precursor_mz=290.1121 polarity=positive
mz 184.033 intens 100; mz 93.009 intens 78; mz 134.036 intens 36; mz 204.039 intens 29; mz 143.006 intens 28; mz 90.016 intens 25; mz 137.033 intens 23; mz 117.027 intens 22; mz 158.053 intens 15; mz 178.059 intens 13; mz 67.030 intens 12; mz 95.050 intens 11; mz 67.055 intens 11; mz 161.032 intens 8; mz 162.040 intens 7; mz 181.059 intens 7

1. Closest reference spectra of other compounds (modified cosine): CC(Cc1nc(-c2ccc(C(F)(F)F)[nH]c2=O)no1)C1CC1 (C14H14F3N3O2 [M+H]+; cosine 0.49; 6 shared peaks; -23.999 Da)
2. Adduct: [M+H]+
3. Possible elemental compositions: C13H18F2NO2P (+1.7 ppm), C12H14F3N3O2 (+3.5 ppm), C17H17ClFN (+5.1 ppm), C14H21ClFNS (-6.6 ppm), C9H18F3N3O2S (-8.2 ppm); 30 CHNOPSFCl formulas within 10 ppm
4. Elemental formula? C12H14F3N3O2
5. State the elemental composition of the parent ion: C12H15F3N3O2+
6. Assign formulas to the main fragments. 204.039 C7H5F3N3O+; 178.059 C6H7F3N3+; 161.032 C6H4F3N2+; 95.050 C6H7O+; 67.055 C5H7+
7. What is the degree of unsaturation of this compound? 6
8. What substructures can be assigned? carboxylic acid; pyrimidine; trifluoromethyl
9. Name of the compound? rac-(1R,2S)-2-{[2-methyl-6-(trifluoromethyl)pyrimidin-4-yl]amino}cyclopentane-1-carboxylic acid
10. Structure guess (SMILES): C1CC(Nc2cc(C(F)(F)F)nc(C)n2)C(C(=O)O)C1
11. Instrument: Bruker timsTOF Pro 2
12. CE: 60 eV
13. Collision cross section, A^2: 163.2
